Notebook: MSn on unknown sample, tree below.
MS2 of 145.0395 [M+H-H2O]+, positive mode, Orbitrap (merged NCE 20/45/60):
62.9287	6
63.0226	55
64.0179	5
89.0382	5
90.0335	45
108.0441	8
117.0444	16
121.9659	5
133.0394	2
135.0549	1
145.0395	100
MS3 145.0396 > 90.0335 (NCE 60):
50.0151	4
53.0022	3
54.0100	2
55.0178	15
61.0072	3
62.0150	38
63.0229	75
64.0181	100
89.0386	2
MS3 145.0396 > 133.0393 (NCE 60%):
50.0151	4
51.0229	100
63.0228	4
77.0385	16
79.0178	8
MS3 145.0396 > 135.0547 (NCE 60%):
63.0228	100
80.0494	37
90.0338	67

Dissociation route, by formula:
C8H5N2O+ -(C2HNO)-> C6H4N+
C8H5N2O+ -(C)-> C7H5N2O+
formula	C8H6N2O2
smiles	c1ccnn2c(C(=O)O)ccc12
name	pyrrolo[1,2-b]pyridazine-7-carboxylic acid
